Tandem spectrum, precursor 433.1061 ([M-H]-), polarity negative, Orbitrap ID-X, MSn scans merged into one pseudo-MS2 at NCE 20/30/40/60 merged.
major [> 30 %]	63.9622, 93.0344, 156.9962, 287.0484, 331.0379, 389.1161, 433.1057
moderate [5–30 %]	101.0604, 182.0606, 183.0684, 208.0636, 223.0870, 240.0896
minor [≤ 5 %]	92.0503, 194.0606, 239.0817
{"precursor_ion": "C20H21N2O7S-", "neutral_losses": "CO2 (carbon dioxide) to 389.1161", "formula": "C20H22N2O7S", "class": "Benzoic acids and derivatives", "smiles": "CC(C)(C)C(=O)Oc1ccc(S(=O)(=O)Nc2ccccc2C(=O)NCC(=O)O)cc1", "name": "Sivelestat"}
